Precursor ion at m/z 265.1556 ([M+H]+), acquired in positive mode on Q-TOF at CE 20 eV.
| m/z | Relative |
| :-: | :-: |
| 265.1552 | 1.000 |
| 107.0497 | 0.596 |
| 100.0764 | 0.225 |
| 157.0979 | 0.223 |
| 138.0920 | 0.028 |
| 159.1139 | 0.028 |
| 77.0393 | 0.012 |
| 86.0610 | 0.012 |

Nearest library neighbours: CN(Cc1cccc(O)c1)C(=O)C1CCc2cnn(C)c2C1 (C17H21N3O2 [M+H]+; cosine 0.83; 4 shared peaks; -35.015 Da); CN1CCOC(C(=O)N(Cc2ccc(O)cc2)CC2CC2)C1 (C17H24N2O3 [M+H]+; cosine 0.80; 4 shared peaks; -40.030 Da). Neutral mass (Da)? 264.1474. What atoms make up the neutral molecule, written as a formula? C14H20N2O3. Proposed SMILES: O1CCN(C)CC1C(=O)N(C)Cc1cccc(O)c1.
